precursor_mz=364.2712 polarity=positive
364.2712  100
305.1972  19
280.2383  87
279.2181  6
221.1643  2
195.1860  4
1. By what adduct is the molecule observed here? [M+H]+
2. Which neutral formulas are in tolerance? C19H33N5O2 (+1.4 ppm), C17H38N3O3P (-3.2 ppm), C16H37N5O2S (-7.9 ppm), C17H32F3N5 (+8.1 ppm); 12 CHNOPSFCl formulas within 10 ppm
3. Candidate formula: C19H33N5O2
4. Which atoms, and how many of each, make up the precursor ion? C19H34N5O2+
5. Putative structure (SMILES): Cc1noc(CN2CCC(C3CCCCCN3C(=O)NC(C)C)CC2)n1
6. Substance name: 2-{1-[(3-methyl-1,2,4-oxadiazol-5-yl)methyl]piperidin-4-yl}-N-(propan-2-yl)azepane-1-carboxamide
7. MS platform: Bruker timsTOF Pro 2
8. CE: 20 eV
9. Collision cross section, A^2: 189.4
